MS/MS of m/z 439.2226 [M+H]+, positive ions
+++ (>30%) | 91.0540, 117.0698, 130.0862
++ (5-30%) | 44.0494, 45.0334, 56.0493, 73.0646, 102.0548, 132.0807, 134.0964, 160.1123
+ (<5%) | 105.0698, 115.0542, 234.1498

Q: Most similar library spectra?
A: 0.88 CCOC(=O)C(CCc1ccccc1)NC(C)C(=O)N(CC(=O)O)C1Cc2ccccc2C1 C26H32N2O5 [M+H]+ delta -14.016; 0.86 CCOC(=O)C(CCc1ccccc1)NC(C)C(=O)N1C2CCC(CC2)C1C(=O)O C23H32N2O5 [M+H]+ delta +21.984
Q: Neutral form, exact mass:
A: 438.2155
Q: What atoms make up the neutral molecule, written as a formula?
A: C25H30N2O5
Q: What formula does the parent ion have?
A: C25H31N2O5+
Q: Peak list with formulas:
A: 130.0862 C6H12NO2+, 117.0698 C9H9+, 102.0548 C4H8NO2+, 91.0540 C7H7+, 56.0493 C3H6N+
Q: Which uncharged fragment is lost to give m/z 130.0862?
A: C19H19NO3
Q: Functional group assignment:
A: carboxylic acid, ester, amide, secondary amine, benzene ring
Q: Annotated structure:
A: CCOC(=O)C(CCc1ccccc1)NC(C)C(=O)N1Cc2ccccc2CC1C(=O)O
Q: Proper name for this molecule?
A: quinapril
Q: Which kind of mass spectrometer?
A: Orbitrap ID-X
Q: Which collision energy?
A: NCE 60
